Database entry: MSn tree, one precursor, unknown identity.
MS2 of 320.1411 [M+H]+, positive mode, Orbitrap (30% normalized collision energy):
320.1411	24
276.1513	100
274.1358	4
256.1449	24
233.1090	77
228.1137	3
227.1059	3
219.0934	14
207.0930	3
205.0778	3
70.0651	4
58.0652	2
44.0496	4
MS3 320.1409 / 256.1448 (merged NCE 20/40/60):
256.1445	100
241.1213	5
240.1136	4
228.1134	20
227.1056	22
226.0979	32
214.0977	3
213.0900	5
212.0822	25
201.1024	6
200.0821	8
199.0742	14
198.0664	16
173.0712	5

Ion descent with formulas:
C16H19FN3O3+, minus CHFO2 gives C15H18N3O+
Composition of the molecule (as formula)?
C16H18FN3O3
Write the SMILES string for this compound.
CCn1cc(C(=O)O)c(=O)c2cc(F)c(N3CCNCC3)cc21
Which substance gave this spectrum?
norfloxacin
